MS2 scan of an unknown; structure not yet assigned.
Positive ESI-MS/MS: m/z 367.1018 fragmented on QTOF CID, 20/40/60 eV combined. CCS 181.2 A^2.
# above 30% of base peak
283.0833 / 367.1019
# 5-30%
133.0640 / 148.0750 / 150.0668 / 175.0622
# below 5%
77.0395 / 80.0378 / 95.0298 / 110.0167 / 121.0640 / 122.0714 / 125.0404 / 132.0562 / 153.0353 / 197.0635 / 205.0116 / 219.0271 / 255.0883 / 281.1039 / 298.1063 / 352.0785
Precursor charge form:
[M+H]+
Provide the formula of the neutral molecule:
C16H13F3N4O3
What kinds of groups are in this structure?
amide; methoxy; benzene ring; pyridine; trifluoromethyl
SMILES:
c1c(NC(=O)c2cc(OC)ccc2OC(F)(F)F)ccc2nc(C)nn12
